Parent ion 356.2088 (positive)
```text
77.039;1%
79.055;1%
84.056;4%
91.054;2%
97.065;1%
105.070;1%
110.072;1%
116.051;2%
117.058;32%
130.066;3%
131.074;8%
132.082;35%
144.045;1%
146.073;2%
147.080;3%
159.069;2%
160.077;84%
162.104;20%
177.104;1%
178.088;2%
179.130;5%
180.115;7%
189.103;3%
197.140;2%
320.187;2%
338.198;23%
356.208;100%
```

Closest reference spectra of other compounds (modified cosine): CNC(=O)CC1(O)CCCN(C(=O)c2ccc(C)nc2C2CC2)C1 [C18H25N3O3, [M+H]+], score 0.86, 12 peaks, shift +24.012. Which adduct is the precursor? [M+H]+. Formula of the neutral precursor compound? C19H25N5O2. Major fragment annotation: 338.198 C19H24N5O+, 180.115 C9H14N3O+, 179.130 C9H15N4+, 162.104 C9H12N3+, 160.077 C10H10NO+, 132.082 C9H10N+, 131.074 C9H9N+, 117.058 C8H7N+. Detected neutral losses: H2O (water) to 338.198. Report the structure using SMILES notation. Cc1ccc(C(=O)NCC2CC(c3nncn3C)CC2O)c(C2CC2)n1. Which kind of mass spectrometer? Bruker timsTOF Pro 2. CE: stepped 20/40/60 eV. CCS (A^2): 187.6.
